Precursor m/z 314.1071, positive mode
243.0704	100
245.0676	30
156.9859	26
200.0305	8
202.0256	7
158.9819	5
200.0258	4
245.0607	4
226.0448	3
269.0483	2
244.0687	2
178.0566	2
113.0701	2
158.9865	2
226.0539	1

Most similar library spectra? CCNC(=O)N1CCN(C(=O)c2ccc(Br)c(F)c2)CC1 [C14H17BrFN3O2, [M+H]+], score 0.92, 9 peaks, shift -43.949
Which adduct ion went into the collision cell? [M+H]+
MONOISOTOPIC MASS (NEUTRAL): 313.0993
Candidate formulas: C11H20FNO6S (+0.9 ppm), C14H17ClFN3O2 (+1.6 ppm), C9H17ClF5N3O (+5.7 ppm); 43 CHNOPSFCl formulas within 10 ppm
State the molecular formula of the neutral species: C14H17ClFN3O2
Annotate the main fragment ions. 243.0704 C11H13ClFN2O+; 226.0448 C11H10ClFNO+; 156.9859 C7H3ClFO+
How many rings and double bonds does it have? 7
Inferred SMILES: c1c(Cl)ccc(F)c1C(=O)N1CCN(C(=O)NCC)CC1
Which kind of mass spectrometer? Bruker timsTOF Pro 2
Energy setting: 20 eV
CCS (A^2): 168.5
